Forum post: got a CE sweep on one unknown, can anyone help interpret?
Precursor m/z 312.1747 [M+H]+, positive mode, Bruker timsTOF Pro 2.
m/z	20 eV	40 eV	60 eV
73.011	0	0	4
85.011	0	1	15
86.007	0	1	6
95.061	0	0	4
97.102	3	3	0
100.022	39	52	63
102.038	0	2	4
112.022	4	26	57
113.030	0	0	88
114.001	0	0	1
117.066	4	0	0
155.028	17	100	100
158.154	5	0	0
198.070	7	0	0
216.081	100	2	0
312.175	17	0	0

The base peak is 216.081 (C8H14N3O2S+) when the collision energy is low and 155.028 (C6H7N2OS+) when it is high.
Question: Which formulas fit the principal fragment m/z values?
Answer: 216.081 C8H14N3O2S+; 155.028 C6H7N2OS+; 113.030 C5H7NS+; 112.022 C5H6NS+; 100.022 C4H6NS+
Question: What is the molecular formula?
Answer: C15H25N3O2S
Question: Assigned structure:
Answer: Cc1ncsc1CNC(=O)NCCOC1CCCCC1C
